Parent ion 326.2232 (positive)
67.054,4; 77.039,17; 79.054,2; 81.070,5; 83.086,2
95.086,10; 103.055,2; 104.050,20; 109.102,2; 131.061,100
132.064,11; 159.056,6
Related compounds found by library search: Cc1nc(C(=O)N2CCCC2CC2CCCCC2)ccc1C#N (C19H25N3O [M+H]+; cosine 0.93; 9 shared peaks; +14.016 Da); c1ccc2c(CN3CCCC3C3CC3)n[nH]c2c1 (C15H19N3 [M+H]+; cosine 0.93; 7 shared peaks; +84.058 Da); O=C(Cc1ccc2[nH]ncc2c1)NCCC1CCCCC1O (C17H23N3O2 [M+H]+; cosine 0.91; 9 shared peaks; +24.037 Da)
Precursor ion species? [M+H]+
Anyone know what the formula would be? C20H27N3O
Note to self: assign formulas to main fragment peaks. 159.056 C9H7N2O+, 131.061 C8H7N2+, 104.050 C7H6N+, 95.086 C7H11+, 81.070 C6H9+, 77.039 C6H5+, 67.054 C5H7+
Are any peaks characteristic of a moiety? 77.039 = phenyl
SMILES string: O=C(Cc1n[nH]c2ccccc12)N1CCCC1CC1CCCCC1
Best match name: 1-[2-(cyclohexylmethyl)pyrrolidin-1-yl]-2-(1H-indazol-3-yl)ethan-1-one
Instrument: Bruker timsTOF Pro 2
Collision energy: 60 eV
CCS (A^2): 184.3
